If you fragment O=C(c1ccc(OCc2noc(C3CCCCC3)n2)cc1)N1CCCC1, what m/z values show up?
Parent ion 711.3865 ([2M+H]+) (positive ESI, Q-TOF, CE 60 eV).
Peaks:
LARGE [over 30%]	356.1982 [C20H26N3O3+]
MEDIUM [5 to 30%]	98.0604 [C5H8NO+]; 175.0507 [C9H7N2O2+]; 204.1024 [C12H14NO2+]; 246.1245 [C13H16N3O2+]; 285.1240 [C16H17N2O3+]
CCS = 265.1
